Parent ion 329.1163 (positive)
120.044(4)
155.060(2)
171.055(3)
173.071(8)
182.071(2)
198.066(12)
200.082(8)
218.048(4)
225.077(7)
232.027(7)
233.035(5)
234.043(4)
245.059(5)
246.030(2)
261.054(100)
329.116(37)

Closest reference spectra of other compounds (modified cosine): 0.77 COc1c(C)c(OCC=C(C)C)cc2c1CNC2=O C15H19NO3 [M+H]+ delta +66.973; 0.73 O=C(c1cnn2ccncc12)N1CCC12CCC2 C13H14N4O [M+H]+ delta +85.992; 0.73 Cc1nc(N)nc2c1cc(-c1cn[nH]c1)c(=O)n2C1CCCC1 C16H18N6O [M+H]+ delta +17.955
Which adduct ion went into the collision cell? [M+H]+
Based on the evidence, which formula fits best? C17H17ClN4O
Which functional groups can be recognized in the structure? lactam, aniline nitrogen, benzene ring, pyrimidine, aryl chloride
Please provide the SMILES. c1cccc2c1C(=O)N(C)c1cnc(Cl)nc1N2C1CCCC1
Which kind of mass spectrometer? Orbitrap ID-X
CE: NCE 20/30/60 merged
